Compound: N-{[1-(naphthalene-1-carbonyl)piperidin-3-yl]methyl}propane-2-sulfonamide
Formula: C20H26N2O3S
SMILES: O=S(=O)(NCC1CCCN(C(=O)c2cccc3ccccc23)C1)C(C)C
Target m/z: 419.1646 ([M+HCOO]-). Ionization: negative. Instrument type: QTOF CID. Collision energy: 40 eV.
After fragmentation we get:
mz,intensity
373.197,3
373.158,100
331.112,64
313.103,9
267.153,6
267.138,2
265.135,5
248.109,3
238.124,2
170.060,2
80.052,3
63.961,2
CCS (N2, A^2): 199.5
